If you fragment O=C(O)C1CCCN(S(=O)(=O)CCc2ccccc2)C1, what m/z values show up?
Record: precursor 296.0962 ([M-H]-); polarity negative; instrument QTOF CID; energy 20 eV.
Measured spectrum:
# Major, > 30 %
148.044 128.072 296.097
# Moderate, 5–30 %
252.106 167.018
# Minor, ≤ 5 %
63.963
